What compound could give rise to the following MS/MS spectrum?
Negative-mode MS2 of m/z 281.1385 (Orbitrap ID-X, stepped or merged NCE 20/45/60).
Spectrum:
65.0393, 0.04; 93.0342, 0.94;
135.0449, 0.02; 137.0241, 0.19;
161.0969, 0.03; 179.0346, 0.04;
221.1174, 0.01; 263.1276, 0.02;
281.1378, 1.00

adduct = [M-H]-
neutral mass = 282.1467
precursor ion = C15H21O5-
fragments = 179.0346 C9H7O4-, 137.0241 C7H5O3-, 93.0342 C6H5O-, 65.0393 C5H5-
formula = C15H22O5
rdbe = 5
class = Prenol lipids / Sesquiterpenoids
np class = Terpenoids; Sesquiterpenoids; Bisabolane sesquiterpenoids
groups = carboxylic acid; phenol; alcohol; benzene ring
name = Hydroxysydonic acid
smiles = CC(C)(O)CCCC(C)(O)c1ccc(C(=O)O)cc1O
